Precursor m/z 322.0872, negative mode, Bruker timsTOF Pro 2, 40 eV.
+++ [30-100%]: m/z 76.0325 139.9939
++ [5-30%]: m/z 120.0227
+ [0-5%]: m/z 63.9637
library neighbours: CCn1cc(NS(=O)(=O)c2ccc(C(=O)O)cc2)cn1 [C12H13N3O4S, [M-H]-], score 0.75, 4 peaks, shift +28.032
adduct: [M-H]-
candidate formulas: C14H17N3O4S (+1.5 ppm), C15H10FN7O (+4.3 ppm), C7H20ClFN5O4P (+6.0 ppm), C12H16F3N3O2S (+9.1 ppm); 63 CHNOPSFCl formulas within 10 ppm
formula: C14H17N3O4S
fragments: 76.0325 C6H4-; 63.9637 O2S-
smiles: O=S(=O)(Nc1c(C)nn(CC)c1C)c1ccc(C(=O)O)cc1
